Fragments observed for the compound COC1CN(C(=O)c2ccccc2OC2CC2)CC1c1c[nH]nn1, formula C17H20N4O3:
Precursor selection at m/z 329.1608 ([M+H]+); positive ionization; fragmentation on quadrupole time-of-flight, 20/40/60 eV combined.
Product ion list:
s above 30% of base peak: 115.0553 [C9H7+] 133.0296 [C8H5O2+] 161.0608 [C10H9O2+] 209.1410
m 5-30%: 77.0398 [C6H5+] 91.0554 [C7H7+] 105.0349 [C7H5O+] 105.0711 [C8H9+] 117.0709 [C9H9+] 133.0661 [C9H9O+] 143.0501 [C10H7O+] 329.1620 [C17H21N4O3+]
